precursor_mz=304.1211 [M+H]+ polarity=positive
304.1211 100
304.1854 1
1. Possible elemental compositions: C16H18ClN3O (-0.1 ppm), C8H20Cl2FN7 (-1.0 ppm), C10H19F2NO7 (+2.9 ppm), C13H19ClFN3O2 (-3.8 ppm); 15 CHNOPSFCl formulas within 5 ppm
2. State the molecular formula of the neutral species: C16H18ClN3O
3. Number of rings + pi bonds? 9
4. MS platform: Orbitrap ID-X
5. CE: NCE 20
